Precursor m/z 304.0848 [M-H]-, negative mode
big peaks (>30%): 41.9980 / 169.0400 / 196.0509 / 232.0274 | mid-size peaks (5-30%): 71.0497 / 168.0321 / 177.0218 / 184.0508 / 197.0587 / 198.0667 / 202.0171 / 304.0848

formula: C15H16ClN3O2
fragments: 232.0274 C11H7ClN3O-, 196.0509 C11H6N3O-, 177.0218 C9H6ClN2-, 169.0400 C10H5N2O-, 41.9980 CNO-
diagnostic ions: 41.9980 = cyanate
smiles: CCC1(O)CN(C(=O)c2cn[nH]c2-c2ccccc2Cl)C1
instrument: Orbitrap ID-X
collision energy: 45% (normalized)
